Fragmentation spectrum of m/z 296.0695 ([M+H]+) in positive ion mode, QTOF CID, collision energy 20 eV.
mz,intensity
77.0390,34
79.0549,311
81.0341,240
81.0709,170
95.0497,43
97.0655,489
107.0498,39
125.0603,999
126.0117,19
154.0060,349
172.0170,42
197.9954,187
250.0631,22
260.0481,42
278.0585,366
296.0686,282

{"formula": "C14H14ClNO4", "fragments": "278.0585 C14H13ClNO3+, 125.0603 C7H9O2+, 97.0655 C6H9O+", "name": "3-chloro-5-{7-oxabicyclo[2.2.1]heptane-2-amido}benzoic acid", "smiles": "O=C(O)c1cc(Cl)cc(NC(=O)C2CC3CCC2O3)c1"}
